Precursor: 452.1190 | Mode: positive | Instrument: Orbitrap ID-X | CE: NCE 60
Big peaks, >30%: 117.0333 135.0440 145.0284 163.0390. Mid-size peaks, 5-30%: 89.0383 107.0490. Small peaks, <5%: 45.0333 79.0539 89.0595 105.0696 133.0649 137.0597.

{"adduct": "[M+NH4]+", "formula": "C20H18O11", "class": "Cinnamic acids and derivatives / Hydroxycinnamic acids and derivatives", "np_class": "Shikimates and Phenylpropanoids; Phenylpropanoids (C6-C3); Cinnamic acids and derivatives", "groups": "carboxylic acid, ester, phenol, alcohol, benzene ring", "smiles": "Oc1cc(C=CC(=O)OC(C(=O)O)C(O)(Cc2ccc(O)c(O)c2)C(=O)O)ccc1O", "name": "Fukinolic acid"}
